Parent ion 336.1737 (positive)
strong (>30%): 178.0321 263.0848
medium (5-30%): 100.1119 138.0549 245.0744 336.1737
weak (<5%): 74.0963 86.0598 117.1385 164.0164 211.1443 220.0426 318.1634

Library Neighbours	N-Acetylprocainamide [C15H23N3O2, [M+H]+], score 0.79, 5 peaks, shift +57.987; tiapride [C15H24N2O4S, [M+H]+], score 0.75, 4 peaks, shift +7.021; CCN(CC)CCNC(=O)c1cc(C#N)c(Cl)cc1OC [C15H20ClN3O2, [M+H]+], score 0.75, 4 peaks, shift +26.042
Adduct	[M+H]+
Formula	C17H25N3O2S
Fragments	318.1634 C17H24N3OS+; 263.0848 C13H15N2O2S+; 245.0744 C13H13N2OS+; 220.0426 C11H10NO2S+; 178.0321 C9H8NOS+; 138.0549 C7H8NO2+; 100.1119 C6H14N+; 86.0598 C4H8NO+
Smiles	C(C)N(CC)CCNC(=O)CC1CSc2ccccc2NC1=O
Instrument	Orbitrap ID-X
Collision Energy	NCE 30
